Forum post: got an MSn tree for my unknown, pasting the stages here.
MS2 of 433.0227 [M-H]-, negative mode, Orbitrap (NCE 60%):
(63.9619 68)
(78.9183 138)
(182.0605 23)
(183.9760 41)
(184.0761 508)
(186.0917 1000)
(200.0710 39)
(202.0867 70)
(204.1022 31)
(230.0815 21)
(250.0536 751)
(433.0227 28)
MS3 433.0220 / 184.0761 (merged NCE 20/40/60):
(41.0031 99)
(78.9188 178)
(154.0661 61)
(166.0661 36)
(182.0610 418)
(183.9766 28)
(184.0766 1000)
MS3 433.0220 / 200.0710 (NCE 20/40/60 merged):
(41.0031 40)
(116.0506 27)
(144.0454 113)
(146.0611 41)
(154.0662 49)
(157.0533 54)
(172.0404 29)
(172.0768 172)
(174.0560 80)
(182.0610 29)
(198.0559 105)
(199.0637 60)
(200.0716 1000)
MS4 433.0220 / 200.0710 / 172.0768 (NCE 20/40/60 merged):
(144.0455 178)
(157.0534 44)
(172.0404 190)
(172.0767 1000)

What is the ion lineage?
C19H18BrN2O3S-, minus C7H8BrNO2S gives C12H10NO-
Top-ranked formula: C19H19BrN2O3S. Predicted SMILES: Cc1cc(Br)ccc1NS(=O)(=O)c1cc2c3c(c1)CCC(=O)N3CCC2.
